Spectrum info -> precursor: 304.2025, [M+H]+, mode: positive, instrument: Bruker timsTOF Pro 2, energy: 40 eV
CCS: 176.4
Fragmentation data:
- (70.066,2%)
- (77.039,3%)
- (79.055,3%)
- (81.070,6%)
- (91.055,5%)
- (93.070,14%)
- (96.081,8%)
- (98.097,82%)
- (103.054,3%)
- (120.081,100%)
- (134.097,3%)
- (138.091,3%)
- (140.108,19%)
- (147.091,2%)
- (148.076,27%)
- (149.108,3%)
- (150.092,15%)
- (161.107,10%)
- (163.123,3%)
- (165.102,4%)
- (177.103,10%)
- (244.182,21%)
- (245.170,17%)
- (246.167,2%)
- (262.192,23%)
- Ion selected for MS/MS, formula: C17H26N3O2+
- Top-ranked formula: C17H25N3O2
- Identify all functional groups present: amide; pyridine; piperidine
- Identify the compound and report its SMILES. C1CC(CNC(=O)c2ccc(C(C)C)cn2)CN(C(C)=O)C1
